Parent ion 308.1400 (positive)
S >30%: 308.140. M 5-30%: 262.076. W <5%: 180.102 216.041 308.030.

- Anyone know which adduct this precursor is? [M+H]+
- Which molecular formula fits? C18H17N3O2
- SMILES: c12ccccc1N1CCN=C1C(c1ccc(OC)c(OC)c1)=N2
- MS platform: Orbitrap ID-X
- Collision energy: NCE 20%
